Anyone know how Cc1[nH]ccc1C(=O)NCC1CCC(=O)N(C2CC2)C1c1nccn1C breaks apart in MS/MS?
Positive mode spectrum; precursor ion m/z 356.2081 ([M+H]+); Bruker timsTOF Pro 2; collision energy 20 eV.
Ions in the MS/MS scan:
108.0447:4.2%[C6H6NO+] 150.0921:6.2%[C9H12NO+] 163.0874:6.9%[C9H11N2O+] 192.1142:4.2%[C10H14N3O+] 220.1453:76.5%[C12H18N3O+] 232.1448:11.4%[C13H18N3O+] 249.1719:14.6%[C13H21N4O+] 275.1511:2.4%[C14H19N4O2+] 299.1505:8.5%[C16H19N4O2+] 356.2092:100.0%[C19H26N5O2+]
Ion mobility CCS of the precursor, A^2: 184.5
